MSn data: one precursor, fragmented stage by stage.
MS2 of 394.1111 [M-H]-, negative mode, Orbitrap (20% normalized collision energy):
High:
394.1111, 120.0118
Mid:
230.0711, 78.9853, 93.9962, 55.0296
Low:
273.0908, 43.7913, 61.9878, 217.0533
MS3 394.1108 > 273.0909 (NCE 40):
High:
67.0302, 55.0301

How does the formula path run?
C17H21ClN5O2S- -(C3H7NO2S)-> C14H14ClN4-
What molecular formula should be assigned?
C17H22ClN5O2S
Structure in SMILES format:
CC(NS(C)(=O)=O)c1nnc(N2CC=C(c3cccc(Cl)c3)CC2)n1C
